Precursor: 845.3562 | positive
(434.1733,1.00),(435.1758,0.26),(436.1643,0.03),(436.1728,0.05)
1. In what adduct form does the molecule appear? [2M+Na]+
2. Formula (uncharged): C19H29N3O5S
3. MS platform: Bruker timsTOF Pro 2
4. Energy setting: 20 eV
5. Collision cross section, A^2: 279.8
